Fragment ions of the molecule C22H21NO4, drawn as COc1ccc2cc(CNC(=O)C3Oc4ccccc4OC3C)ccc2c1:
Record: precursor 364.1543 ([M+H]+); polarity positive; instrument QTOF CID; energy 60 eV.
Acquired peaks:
115.056 3 C9H7+
127.055 6 C10H7+
128.063 68 C10H8+
141.070 4 C11H9+
149.060 2 C9H9O2+
156.058 13 C11H8O+
171.081 100 C12H11O+
Collision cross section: 268.4
